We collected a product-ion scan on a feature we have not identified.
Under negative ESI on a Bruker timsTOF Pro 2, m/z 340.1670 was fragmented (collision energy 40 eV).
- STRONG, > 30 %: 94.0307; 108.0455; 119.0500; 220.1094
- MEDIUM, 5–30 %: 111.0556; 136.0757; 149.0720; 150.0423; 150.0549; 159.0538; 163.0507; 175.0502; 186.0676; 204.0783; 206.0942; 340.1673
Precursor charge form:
[M-H]-
neutral_monoisotopic_mass:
341.1739
For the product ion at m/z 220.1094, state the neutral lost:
C8H8O
Neutral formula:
C19H23N3O3
Name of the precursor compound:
6-{4-[1-(2-methoxyphenyl)ethyl]piperazine-1-carbonyl}-1,2-dihydropyridin-2-one
Report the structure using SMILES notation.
CC(c1ccccc1OC)N1CCN(C(=O)c2cccc(=O)[nH]2)CC1
